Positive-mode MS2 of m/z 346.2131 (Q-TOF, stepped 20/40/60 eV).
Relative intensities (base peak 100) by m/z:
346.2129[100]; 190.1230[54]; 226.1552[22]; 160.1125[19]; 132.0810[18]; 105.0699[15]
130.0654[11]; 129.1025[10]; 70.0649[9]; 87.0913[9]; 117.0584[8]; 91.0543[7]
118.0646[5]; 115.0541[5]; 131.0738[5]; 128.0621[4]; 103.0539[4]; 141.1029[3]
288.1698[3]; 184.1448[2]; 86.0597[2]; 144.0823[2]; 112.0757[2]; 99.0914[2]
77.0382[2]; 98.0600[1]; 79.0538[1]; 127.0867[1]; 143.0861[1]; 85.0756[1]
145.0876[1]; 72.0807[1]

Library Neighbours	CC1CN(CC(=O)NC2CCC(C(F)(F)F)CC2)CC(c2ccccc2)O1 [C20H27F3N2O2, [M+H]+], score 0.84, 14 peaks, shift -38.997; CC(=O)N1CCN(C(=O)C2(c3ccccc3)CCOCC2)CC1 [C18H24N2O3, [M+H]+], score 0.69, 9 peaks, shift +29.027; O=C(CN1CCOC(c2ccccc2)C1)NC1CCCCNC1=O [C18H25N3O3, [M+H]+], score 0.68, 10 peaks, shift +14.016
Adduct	[M+H]+
Candidate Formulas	C14H30F3N3OS (-1.0 ppm), C19H27N3O3 (+1.7 ppm), C16H31ClF3NO (+3.5 ppm), C17H24FN7 (-5.5 ppm); 27 CHNOPSFCl formulas within 10 ppm
Formula	C19H27N3O3
Diagnostic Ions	91.0543 = benzyl/tropylium
Smiles	C(C)(=O)N1CCN(C(=O)CN2CC(c3ccccc3)OCC2C)CC1
Name	1-(4-acetylpiperazin-1-yl)-2-(5-methyl-2-phenylmorpholin-4-yl)ethan-1-one
